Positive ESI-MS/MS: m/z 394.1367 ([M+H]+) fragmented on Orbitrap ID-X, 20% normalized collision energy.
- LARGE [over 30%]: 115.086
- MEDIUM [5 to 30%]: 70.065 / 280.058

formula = C17H23N5O2S2
diagnostic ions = 70.065 = pyrrolinium (proline/pyrrolidine immonium)
class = Organic acids and derivatives > Carboxylic acids and derivatives > Amino acids, peptides, and analogues
name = A66
smiles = Cc1nc(NC(=O)N2CCCC2C(N)=O)sc1-c1csc(C(C)(C)C)n1
